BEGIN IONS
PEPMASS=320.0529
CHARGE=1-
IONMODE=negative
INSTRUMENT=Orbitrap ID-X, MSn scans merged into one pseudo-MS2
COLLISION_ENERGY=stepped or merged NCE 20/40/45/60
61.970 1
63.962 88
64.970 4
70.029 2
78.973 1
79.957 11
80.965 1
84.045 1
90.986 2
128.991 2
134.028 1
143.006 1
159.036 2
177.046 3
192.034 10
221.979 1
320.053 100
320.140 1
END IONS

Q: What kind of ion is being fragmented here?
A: [M-H]-
Q: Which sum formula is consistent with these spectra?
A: C13H17ClFNO3S
Q: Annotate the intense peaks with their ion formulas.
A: 79.957 O3S-, 64.970 HO2S-, 63.962 O2S-
Q: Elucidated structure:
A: O=S(=O)(Cc1ccc(F)c(Cl)c1)NC1CCCOCC1
